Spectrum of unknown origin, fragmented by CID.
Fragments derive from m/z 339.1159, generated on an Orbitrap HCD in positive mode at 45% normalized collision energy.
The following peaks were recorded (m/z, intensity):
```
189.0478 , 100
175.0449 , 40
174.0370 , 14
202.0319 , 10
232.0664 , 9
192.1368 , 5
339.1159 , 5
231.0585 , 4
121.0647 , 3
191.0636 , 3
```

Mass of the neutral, [M+H]+ basis: 339.1159 - 1.0073 = 338.1086 Da
Accurate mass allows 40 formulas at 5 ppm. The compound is C19H18N2O2S (-0.8 ppm, 12 rings plus double bonds).
Annotated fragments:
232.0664 C12H12N2OS+, loss of C7H7O
202.0319 C11H8NOS+, loss of C8H11NO
189.0478 C10H9N2S+, loss of C9H10O2
175.0449 C10H9NS+, loss of C9H10NO2
174.0370 C10H8NS+, loss of C9H11NO2
Rough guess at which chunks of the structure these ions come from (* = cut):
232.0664 *CC(=O)NCc1cncc(-c2ccsc2)c1
189.0478 *NCc1cncc(-c2ccsc2)c1
175.0449 *Cc1cncc(-c2ccsc2)c1
174.0370 *Cc1cncc(-c2ccsc2)c1
Structure: Cc1ccccc1OCC(=O)NCc1cncc(-c2ccsc2)c1 (C19H18N2O2S).
